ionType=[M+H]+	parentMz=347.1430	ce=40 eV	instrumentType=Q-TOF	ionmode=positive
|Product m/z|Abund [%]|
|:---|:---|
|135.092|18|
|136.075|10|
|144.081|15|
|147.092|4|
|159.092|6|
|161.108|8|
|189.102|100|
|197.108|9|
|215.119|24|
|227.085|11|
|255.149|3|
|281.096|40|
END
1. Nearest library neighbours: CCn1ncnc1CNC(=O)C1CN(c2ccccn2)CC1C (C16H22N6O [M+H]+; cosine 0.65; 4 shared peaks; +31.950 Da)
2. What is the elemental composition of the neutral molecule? C18H22N2O3S
3. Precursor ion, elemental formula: C18H23N2O3S+
4. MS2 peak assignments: 281.096 C13H17N2O3S+, 215.119 C13H15N2O+, 189.102 C11H13N2O+
5. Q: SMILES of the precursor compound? Cc1ccc(NC(=O)C2CC3C=CC2C3)cc1N1CCCS1(=O)=O
